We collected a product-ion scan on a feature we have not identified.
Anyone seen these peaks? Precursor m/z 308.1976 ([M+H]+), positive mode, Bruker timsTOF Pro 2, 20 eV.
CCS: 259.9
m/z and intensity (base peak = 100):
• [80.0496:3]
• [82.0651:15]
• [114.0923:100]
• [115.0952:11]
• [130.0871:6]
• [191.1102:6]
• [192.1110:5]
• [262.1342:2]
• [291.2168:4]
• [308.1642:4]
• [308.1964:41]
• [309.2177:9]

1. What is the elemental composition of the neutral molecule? C16H25N3O3
2. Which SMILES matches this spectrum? C(C1CN(C(=O)c2ccoc2C)CCO1)N1CCN(C)CC1
